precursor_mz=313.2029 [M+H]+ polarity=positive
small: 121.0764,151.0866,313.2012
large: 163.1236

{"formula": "C18H24N4O", "precursor_ion": "C18H25N4O+", "fragments": "163.1236 C10H15N2+, 121.0764 C7H9N2+", "smiles": "C1CCC(NC(=O)c2cc(C)c(C)cn2)c2nn(C(C)C)cc21", "name": "4,5-dimethyl-N-[2-(propan-2-yl)-4,5,6,7-tetrahydro-2H-indazol-7-yl]pyridine-2-carboxamide", "instrument": "Bruker timsTOF Pro 2", "collision_energy": "20 eV", "ccs": "180.7"}
